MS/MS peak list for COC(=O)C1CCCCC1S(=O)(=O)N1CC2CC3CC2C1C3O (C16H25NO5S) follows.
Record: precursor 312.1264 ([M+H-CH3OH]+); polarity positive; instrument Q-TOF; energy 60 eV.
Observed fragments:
77.0385	100	C6H5+
93.0701	84	C7H9+
79.0543	56	C6H7+
81.0701	50	C6H9+
91.0545	41	C7H7+
105.0703	35	C8H9+
122.0967	26	C8H12N+
103.0544	25	C8H7+
CCS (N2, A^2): 160.7
